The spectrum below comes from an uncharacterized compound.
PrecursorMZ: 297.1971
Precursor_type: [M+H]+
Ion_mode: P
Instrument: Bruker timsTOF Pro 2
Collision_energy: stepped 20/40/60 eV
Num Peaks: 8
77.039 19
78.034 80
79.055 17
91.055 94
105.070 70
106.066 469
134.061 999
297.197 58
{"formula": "C19H24N2O", "smiles": "CC(NC(=O)CCc1ccccn1)C(C)(C)c1ccccc1"}
